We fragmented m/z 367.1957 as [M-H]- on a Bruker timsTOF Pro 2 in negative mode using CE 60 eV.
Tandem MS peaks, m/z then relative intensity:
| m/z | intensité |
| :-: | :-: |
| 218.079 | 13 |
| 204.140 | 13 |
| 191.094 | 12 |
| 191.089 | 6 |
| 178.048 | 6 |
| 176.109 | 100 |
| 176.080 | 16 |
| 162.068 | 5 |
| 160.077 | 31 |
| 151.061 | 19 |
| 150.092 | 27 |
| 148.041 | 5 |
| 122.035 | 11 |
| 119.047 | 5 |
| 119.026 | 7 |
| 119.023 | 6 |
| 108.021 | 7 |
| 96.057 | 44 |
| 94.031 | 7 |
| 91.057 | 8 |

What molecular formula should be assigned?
C18H26F2N4O2
SMILES:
CC1CC(NC(=O)C2CC(F)(F)CCC2(C)C)C(=O)N1c1cnn(C)c1
